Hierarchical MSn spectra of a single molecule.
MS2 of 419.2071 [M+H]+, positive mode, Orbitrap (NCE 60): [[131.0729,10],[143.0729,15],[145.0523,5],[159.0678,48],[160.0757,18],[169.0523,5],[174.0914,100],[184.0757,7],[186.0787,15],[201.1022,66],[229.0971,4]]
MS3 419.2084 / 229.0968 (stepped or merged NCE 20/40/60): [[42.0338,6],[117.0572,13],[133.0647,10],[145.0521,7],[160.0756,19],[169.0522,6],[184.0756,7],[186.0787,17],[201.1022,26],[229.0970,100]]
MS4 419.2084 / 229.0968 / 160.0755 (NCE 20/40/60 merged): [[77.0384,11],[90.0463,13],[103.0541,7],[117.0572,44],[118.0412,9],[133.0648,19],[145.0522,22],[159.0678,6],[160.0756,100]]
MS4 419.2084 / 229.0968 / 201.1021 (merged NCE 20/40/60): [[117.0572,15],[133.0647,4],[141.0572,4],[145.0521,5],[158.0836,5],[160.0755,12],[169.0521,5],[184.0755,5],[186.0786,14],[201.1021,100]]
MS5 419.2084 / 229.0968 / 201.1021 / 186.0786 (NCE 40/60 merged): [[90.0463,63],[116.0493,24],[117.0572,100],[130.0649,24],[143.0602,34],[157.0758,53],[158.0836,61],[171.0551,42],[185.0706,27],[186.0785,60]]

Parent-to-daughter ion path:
C24H27N4O3+, minus C11H14N2O gives C13H13N2O2+, minus C3H3NO gives C10H10NO+
C24H27N4O3+, minus C11H14N2O gives C13H13N2O2+, minus CO gives C12H13N2O+, minus CH3 gives C11H10N2O+
- What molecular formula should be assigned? C24H26N4O3
- What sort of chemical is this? Pyrazoles
- Annotation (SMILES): COc1ccc(-c2n[nH]c(C)c2CC(=O)NCCc2c[nH]c3ccc(OC)cc23)cc1
